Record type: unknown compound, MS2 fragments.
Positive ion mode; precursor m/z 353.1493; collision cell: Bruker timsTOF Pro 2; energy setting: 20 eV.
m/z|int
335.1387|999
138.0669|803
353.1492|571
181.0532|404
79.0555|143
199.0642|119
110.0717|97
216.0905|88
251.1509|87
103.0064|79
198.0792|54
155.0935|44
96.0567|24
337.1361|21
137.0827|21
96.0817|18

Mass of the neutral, [M+H]+ basis: 353.1493 - 1.0073 = 352.1420 Da
76 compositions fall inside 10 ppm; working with C15H21ClN6O2 (+1.6 ppm; RDBE 8).
Annotated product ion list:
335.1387 C15H20ClN6O+, loss of water (H2O)
216.0905 C9H15ClN3O+, loss of C6H7N3O
199.0642 C9H12ClN2O+, loss of C6H10N4O
181.0532 C9H10ClN2+, loss of C6H12N4O2
138.0669 C6H8N3O+, loss of C9H14ClN3O
110.0717 C5H8N3+, loss of C10H14ClN3O2
79.0555 C6H7+, loss of C9H15ClN6O2
The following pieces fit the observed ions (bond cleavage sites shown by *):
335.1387 *C1CC(Cn2cc(Cl)cn2)CC1NC(=O)CCc1cnn(C)n1
216.0905 *NC1CC(Cn2cc(Cl)cn2)CC1O
199.0642 *C1CC(Cn2cc(Cl)cn2)CC1O
181.0532 *C1CC(Cn2cc(Cl)cn2)CC1*
ID: Cn1ncc(CCC(=O)NC2CC(Cn3cc(Cl)cn3)CC2O)n1  FORMULA: C15H21ClN6O2
